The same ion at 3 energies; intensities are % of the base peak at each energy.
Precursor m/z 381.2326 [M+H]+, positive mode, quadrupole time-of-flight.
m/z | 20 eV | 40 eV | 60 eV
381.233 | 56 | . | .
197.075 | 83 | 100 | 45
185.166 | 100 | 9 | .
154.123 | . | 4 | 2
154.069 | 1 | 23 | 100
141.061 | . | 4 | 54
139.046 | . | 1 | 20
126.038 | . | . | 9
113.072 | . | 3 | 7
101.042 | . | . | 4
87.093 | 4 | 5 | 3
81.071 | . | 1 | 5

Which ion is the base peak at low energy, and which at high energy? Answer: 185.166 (C10H21N2O+) and 154.069 (C8H12NS+), respectively.
Fragment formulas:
197.075 C9H13N2OS+, 185.166 C10H21N2O+, 154.069 C8H12NS+, 141.061 C7H11NS+, 139.046 C7H9NS+
Formula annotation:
C19H32N4O2S
What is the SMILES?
CCc1nc(CCNC(=O)N2CCN(C)C3(CCOCC3)CC2)sc1C
